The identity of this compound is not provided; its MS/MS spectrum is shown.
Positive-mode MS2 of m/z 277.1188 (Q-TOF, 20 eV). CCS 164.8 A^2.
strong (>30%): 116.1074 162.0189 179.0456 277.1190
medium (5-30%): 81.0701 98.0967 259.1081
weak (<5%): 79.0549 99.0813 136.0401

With [M+H]+ as the ion type, we get M = 277.1188 - 1.0073 = 276.1115.
10 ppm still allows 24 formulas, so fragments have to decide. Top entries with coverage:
C6H18ClFN6O3 +0.8 ppm, 75%
C14H16N2O4 +1.9 ppm, 100%
C12H18F2N2OS +2.7 ppm, 99%
C9H17ClN6O2 +5.0 ppm, 99%
Scoring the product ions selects C14H16N2O4 (mass error +1.9 ppm, RDBE 8).
Product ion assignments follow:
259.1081 C14H15N2O3+, loss of water (H2O)
179.0456 C8H7N2O3+, loss of C6H10O
162.0189 C8H4NO3+, loss of C6H13NO
116.1074 C6H14NO+, loss of C8H3NO3
99.0813 C6H11O+, loss of C8H6N2O3
98.0967 C6H12N+, loss of C8H5NO4
81.0701 C6H9+, loss of C8H8N2O4
ID: c1cc2oc(=O)[nH]c2cc1C(=O)NC1CCOC1(C)C  FORMULA: C14H16N2O4
